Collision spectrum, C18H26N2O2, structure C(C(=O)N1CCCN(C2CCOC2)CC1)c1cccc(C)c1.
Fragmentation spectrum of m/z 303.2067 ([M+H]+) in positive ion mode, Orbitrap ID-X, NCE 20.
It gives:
large (30-100%) | 303.2067
medium (5-30%) | 171.1492 190.1226 260.1645
small (0-5%) | 114.0913
